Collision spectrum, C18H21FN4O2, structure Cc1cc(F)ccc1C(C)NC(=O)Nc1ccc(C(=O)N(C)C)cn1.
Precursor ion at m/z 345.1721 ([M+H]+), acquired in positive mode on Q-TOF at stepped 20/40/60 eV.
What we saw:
strong (>30%): 137.077 [C9H10F+] 209.104 [C9H13N4O2+]
medium (5-30%): 91.055 [C7H7+] 115.055 [C9H7+] 117.070 [C9H9+] 121.040 166.098 192.077 [C9H10N3O2+]
